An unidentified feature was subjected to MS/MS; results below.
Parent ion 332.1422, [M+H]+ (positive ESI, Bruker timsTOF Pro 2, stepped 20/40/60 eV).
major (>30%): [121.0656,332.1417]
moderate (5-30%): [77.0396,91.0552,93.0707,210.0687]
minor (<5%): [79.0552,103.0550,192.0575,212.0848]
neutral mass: 331.1339
precursor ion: C19H23ClNO2+
fragments: 210.0687 C11H13ClNO+, 121.0656 C8H9O+, 93.0707 C7H9+, 91.0552 C7H7+, 77.0396 C6H5+
diagnostic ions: 91.0552 = benzyl/tropylium, 77.0396 = phenyl
formula: C19H22ClNO2
rdbe: 9
groups: alcohol, tertiary amine, benzene ring, pyrrolidine, aryl chloride
smiles: OCc1ccc(CN2CC(CO)C(c3ccc(Cl)cc3)C2)cc1
